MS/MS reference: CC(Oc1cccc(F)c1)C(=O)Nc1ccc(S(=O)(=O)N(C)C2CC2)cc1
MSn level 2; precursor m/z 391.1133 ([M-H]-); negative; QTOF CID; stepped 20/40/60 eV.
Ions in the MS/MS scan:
+++ above 30% of base peak: [391.1128 [C19H20FN2O4S-],319.0925 [C16H16FN2O2S-],111.0248 [C6H4FO-]]
++ 5-30%: [279.0807 [C13H15N2O3S-],249.0263,226.0547 [C10H12NO3S-],201.0598,185.0647,145.0531 [C9H7NO-],91.0179 [C6H3O-]]
+ below 5%: [257.0857,225.0705 [C10H13N2O2S-],161.0482 [C9H7NO2-],155.9886,155.0040 [C6H5NO2S-]]
Collision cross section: 196.4
